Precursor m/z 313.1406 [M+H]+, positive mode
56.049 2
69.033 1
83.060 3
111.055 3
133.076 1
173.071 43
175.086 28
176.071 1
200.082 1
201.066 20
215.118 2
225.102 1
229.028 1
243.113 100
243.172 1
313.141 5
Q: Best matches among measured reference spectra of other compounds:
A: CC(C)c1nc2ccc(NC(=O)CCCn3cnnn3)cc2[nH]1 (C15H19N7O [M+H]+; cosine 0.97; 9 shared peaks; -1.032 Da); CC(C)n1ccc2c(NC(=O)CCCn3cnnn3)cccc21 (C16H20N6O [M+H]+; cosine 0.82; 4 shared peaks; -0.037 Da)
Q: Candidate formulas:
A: C7H17F5N6O2 (0.0 ppm), C15H16N6O2 (-0.5 ppm), C13H26FO3PS (+2.9 ppm); 23 CHNOPSFCl formulas within 5 ppm
Q: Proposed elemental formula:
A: C15H16N6O2
Q: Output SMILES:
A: Cc1cc(=O)[nH]c2cc(NC(=O)CCCn3cnnn3)ccc12
Q: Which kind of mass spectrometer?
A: Orbitrap ID-X
Q: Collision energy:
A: 30% (normalized)
